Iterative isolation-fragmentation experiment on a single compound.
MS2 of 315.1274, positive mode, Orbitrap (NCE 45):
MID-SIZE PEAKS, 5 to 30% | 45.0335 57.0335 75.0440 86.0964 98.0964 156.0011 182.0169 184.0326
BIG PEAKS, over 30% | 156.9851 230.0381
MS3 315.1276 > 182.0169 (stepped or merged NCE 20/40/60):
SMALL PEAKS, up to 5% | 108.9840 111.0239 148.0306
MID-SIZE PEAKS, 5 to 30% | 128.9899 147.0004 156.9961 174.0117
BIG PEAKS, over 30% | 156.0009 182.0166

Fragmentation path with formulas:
C15H21ClFN2O2+ -(C6H15NO2)-> C9H6ClFN+
{"adduct": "[M+H]+", "formula": "C15H20ClFN2O2", "smiles": "C1CCN(CC(CO)NC(=O)c2cc(F)cc(Cl)c2)CC1"}
